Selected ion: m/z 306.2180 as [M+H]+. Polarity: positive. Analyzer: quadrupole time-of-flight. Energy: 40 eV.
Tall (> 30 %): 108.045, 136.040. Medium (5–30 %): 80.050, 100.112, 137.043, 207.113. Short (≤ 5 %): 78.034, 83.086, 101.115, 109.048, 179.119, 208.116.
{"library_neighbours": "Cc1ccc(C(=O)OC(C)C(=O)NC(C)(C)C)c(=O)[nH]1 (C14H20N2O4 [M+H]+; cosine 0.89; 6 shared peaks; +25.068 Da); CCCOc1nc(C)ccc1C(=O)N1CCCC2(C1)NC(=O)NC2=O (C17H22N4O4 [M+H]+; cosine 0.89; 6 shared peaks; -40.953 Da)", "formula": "C17H27N3O2", "fragments": "136.040 C7H6NO2+; 108.045 C6H6NO+; 100.112 C6H14N+", "groups": "amide, tertiary amine, pyridine, piperidine", "smiles": "CC1CCCN(C(C)(C)CNC(=O)c2ccn(C)c(=O)c2)C1"}
